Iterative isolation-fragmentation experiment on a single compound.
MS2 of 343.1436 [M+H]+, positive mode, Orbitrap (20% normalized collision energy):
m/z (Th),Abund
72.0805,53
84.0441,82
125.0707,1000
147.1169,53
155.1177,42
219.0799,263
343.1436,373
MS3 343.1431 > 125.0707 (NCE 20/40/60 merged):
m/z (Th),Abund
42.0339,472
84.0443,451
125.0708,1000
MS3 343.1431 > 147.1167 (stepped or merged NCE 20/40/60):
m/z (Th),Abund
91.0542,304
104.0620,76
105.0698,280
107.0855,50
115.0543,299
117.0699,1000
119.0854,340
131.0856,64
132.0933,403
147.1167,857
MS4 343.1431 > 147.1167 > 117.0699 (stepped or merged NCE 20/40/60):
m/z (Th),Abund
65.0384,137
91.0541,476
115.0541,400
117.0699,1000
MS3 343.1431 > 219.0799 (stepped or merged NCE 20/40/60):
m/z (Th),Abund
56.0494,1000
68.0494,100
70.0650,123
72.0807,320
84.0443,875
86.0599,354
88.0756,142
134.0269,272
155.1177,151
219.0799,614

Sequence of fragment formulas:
C14H23N4O4S+ -(C8H14N2O3S)-> C6H9N2O+
C14H23N4O4S+ -(C6H8N2O)-> C8H15N2O3S+
{"formula": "C14H22N4O4S", "name": "4-({3-[(2,6-dimethylpyrimidin-4-yl)oxy]pyrrolidin-1-yl}sulfonyl)morpholine", "smiles": "Cc1cc(OC2CCN(S(=O)(=O)N3CCOCC3)C2)nc(C)n1"}
